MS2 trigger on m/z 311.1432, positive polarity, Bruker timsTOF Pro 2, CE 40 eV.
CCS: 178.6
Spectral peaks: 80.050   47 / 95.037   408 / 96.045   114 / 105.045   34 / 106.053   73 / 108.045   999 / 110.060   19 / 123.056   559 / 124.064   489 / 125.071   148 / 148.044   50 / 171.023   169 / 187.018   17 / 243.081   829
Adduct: [M+H]+
Formula: C15H22N2O3S
Smiles: CC1(S(=O)(=O)NCc2ccc(OC3CCCC3)nc2)CC1
